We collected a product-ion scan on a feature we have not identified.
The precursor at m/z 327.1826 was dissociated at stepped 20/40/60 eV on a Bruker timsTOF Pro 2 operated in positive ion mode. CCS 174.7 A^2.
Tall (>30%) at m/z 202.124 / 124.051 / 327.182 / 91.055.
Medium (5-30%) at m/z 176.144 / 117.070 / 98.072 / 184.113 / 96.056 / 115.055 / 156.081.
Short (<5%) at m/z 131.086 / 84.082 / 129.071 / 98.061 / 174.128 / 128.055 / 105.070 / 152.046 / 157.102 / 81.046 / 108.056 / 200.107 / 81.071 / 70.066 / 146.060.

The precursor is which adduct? [M+H]+. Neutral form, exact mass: 326.1743. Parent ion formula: C18H23N4O2+. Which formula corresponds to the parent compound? C18H22N4O2. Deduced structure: c1ccccc1CC1CCCCN1C(=O)C(=O)Nc1ccn(C)n1.
